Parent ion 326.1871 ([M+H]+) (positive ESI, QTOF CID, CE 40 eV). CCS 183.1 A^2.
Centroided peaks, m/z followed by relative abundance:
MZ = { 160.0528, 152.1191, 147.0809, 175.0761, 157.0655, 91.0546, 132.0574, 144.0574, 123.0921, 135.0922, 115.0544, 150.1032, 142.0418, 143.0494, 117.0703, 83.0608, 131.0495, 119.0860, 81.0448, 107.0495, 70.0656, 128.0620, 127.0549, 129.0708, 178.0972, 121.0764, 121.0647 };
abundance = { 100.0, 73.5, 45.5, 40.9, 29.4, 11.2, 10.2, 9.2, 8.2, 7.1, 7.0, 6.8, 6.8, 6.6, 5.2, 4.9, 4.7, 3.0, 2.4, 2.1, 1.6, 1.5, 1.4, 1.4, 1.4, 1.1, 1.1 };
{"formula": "C19H23N3O2", "groups": "amide; methoxy; benzene ring; piperidine; pyrazole", "smiles": "c1cc(OC)ccc1C1CC1C(=O)N1CCCC(c2ccn[nH]2)C1", "name": "1-[2-(4-methoxyphenyl)cyclopropanecarbonyl]-3-(1H-pyrazol-5-yl)piperidine"}
